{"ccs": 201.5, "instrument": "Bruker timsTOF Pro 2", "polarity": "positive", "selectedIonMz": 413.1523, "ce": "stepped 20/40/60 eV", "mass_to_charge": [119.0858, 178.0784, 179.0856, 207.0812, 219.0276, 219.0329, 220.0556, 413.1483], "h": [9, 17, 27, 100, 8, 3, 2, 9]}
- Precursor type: [M+H]+
- Formulas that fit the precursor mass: C22H24N2O4S (-1.6 ppm), C22H30ClFS2 (-2.7 ppm), C18H31F2O2PS2 (-5.1 ppm), C21H27Cl2FN2O (-8.3 ppm), C18H30ClFO5S (-8.8 ppm); 176 CHNOPSFCl formulas within 10 ppm
- Formula: C22H24N2O4S
- Fragment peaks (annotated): 207.0812 C15H11O+, 179.0856 C14H11+, 178.0784 C14H10+
- Assigned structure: CS(=O)(=O)N1CCC(C(=O)NC(c2ccccc2)c2cc3ccccc3o2)CC1
- Any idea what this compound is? N-[(1-benzofuran-2-yl)(phenyl)methyl]-1-methanesulfonylpiperidine-4-carboxamide
